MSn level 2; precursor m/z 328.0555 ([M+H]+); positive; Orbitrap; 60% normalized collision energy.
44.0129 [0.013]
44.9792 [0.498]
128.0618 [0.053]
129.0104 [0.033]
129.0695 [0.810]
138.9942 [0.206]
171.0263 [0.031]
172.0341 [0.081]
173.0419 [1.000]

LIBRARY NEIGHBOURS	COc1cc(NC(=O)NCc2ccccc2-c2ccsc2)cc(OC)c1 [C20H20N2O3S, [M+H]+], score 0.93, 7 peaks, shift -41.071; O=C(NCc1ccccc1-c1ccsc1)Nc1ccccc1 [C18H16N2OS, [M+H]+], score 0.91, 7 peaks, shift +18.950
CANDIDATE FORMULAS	C8H18Cl2F2N3O2P (+0.1 ppm), C18H14ClNOS (-0.7 ppm), C9H14ClF4NO5 (-4.4 ppm); 41 CHNOPSFCl formulas within 5 ppm
FORMULA	C18H14ClNOS
FRAGMENTS	173.0419 C11H9S+, 172.0341 C11H8S+, 138.9942 C7H4ClO+
SMILES	O=C(NCc1ccccc1-c1ccsc1)c1cccc(Cl)c1
